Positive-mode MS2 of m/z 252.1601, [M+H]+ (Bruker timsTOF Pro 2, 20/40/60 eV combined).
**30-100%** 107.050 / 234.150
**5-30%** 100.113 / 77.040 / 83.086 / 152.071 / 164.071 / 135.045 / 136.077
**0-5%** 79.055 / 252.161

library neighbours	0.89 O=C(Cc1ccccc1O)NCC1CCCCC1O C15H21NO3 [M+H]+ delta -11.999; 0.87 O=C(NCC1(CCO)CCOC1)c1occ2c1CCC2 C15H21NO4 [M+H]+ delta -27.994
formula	C14H21NO3
precursor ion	C14H22NO3+
fragments	234.150 C14H20NO2+, 107.050 C7H7O+, 100.113 C6H14N+, 83.086 C6H11+, 77.040 C6H5+
neutral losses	H2O (water) to 234.150
diagnostic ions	77.040 = phenyl
smiles	CC(C)C(O)CCNC(=O)Cc1cccc(O)c1
